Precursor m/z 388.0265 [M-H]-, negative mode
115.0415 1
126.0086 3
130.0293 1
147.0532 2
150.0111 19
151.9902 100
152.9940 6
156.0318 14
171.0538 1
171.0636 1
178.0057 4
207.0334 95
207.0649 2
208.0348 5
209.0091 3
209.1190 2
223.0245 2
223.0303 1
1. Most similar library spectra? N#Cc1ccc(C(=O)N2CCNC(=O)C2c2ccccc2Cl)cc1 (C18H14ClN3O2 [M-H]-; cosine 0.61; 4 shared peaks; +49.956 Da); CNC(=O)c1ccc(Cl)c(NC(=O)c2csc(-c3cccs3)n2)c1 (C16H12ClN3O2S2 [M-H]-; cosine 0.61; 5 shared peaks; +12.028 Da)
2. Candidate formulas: C18H13Cl2N3O3 (+1.0 ppm), C10H17Cl2N5O5S (+2.7 ppm), C11H17ClF5NO2S2 (+7.3 ppm), C12H12ClN5O8 (-9.4 ppm); 194 CHNOPSFCl formulas within 10 ppm
3. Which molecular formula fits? C18H13Cl2N3O3
4. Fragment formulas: 207.0334 C10H8ClN2O-; 178.0057 C9H5ClNO-; 151.9902 C7H3ClNO-; 150.0111 C8H5ClN-
5. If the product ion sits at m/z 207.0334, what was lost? C8H4ClNO2
6. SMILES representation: n1oc(C(=O)Nc2ccc(C(=O)NC)c(Cl)c2)cc1-c1cccc(Cl)c1
7. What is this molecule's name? N-[3-chloro-4-(methylcarbamoyl)phenyl]-3-(3-chlorophenyl)-1,2-oxazole-5-carboxamide
8. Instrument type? Bruker timsTOF Pro 2
9. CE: 40 eV
10. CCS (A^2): 197.7
